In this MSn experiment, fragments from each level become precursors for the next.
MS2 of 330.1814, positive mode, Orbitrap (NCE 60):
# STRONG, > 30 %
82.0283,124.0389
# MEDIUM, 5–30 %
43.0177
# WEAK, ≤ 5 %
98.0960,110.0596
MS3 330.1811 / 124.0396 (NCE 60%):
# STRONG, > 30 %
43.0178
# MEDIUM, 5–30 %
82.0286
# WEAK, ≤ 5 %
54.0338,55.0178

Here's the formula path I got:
C18H24N3O3+, minus C12H18N2O gives C6H6NO2+
- Which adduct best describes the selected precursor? [M+H]+
- Provide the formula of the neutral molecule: C18H23N3O3
- Structural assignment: Cc1cc(OCC2CCCN(C(=O)c3c(C)noc3C)C2)ccn1
